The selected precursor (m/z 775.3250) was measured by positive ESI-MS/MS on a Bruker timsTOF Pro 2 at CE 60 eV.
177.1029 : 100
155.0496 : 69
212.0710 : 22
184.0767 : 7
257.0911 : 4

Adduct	[2M+H]+
Formula	C23H21N3O3
Fragments	212.0710 C13H10NO2+, 184.0767 C12H10NO+, 177.1029 C10H13N2O+, 155.0496 C11H7O+
Smiles	O=C(CNC(=O)c1ccc2ccccc2c1)Nc1cccc(N2CCCC2=O)c1
